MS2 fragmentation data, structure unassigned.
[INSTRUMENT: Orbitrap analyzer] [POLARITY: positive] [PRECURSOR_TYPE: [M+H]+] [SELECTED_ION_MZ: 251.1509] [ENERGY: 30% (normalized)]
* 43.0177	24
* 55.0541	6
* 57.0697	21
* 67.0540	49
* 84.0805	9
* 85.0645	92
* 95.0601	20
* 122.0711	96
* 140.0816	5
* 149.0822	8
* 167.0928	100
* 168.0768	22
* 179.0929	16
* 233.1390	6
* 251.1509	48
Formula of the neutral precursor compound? C12H18N4O2
Molecular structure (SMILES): CNc1nc(C)cc(C(=O)NCC2CCCO2)n1
